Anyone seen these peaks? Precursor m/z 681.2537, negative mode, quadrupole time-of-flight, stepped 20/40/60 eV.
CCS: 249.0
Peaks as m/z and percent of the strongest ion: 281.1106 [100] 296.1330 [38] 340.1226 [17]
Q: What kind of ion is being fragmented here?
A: [2M-H]-
Q: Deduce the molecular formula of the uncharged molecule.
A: C16H23NO5S
Q: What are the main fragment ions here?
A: 340.1226 C16H22NO5S-; 296.1330 C15H22NO3S-
Q: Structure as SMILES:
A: COc1ccc(CC(=O)O)cc1S(=O)(=O)NCC1CCCC1C
Q: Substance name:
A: 2-(4-methoxy-3-{[(2-methylcyclopentyl)methyl]sulfamoyl}phenyl)acetic acid
